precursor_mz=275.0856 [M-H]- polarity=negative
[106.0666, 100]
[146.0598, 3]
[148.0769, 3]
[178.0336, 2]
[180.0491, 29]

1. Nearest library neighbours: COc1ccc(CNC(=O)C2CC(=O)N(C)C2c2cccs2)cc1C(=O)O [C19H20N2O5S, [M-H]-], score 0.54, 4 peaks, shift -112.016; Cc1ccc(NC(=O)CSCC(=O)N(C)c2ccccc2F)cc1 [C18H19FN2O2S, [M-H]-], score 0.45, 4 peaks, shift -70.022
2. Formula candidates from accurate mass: C14H16N2O2S (-1.3 ppm), C11H14F2N2O4 (+2.6 ppm), C9H16F4N2OS (+3.4 ppm), C12H15F3N2S (+7.5 ppm); 37 CHNOPSFCl formulas within 10 ppm
3. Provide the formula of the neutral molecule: C14H16N2O2S
4. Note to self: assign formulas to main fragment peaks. 180.0491 C9H10NOS-, 106.0666 C7H8N-
5. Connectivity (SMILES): Cc1ccc(NC(=O)CSCc2cc(C)on2)cc1
6. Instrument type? Bruker timsTOF Pro 2
7. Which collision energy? stepped 20/40/60 eV
8. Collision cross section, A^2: 165.5
